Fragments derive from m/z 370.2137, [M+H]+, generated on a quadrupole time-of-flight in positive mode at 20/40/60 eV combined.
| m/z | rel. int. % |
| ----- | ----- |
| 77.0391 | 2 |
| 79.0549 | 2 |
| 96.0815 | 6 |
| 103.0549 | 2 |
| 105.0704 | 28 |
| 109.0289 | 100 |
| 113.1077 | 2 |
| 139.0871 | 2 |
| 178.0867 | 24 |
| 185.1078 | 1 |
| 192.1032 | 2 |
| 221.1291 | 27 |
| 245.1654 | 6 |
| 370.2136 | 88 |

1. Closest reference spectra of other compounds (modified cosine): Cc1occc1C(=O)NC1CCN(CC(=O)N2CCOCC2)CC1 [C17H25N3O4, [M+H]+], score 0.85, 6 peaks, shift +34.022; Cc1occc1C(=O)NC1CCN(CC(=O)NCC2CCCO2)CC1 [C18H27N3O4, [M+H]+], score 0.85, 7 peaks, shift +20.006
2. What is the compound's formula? C21H27N3O3
3. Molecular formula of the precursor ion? C21H28N3O3+
4. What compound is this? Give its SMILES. Cc1ccccc1CNC(=O)CN1CCC(NC(=O)c2ccoc2C)CC1
